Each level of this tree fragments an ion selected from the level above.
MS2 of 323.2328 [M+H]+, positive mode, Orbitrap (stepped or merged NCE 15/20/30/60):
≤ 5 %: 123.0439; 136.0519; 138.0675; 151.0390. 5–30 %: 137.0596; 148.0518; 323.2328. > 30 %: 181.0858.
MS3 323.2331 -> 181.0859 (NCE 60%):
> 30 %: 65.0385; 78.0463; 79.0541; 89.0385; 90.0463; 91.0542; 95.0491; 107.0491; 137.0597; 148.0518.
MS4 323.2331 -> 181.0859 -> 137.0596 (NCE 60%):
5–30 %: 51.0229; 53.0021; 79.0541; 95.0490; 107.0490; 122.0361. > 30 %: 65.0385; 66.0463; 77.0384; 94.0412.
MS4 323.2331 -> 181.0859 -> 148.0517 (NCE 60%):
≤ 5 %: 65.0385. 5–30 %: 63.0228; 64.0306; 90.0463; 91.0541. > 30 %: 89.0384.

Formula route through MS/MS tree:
C18H31N2O3+ -(C8H18N2)-> C10H13O3+ -(C2H4O)-> C8H9O2+
C18H31N2O3+ -(C8H18N2)-> C10H13O3+ -(CH5O)-> C9H8O2+
Q: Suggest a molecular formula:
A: C18H30N2O3
Q: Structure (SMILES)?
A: c1(OC)cc(CN2CCN(C(C)CC)CC2)cc(OC)c1OC
